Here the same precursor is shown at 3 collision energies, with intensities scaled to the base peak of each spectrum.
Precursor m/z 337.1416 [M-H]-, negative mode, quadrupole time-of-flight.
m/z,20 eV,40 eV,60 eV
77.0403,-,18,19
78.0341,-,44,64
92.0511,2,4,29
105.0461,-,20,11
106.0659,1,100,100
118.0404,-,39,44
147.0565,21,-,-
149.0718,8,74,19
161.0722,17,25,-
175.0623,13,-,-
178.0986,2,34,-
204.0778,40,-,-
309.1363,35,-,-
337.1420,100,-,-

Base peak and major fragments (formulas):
204.0778 C10H10N3O2-; 178.0986 C9H12N3O-; 175.0623 C8H7N4O-; 161.0722 C9H9N2O-; 149.0718 C8H9N2O-; 147.0565 C8H7N2O-; 118.0404 C6H4N3-; 105.0461 C6H5N2-
Which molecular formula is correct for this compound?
C17H18N6O2
Enter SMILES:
O=C(CCNC(=O)Cn1nnc2ccccc21)NCc1cccnc1
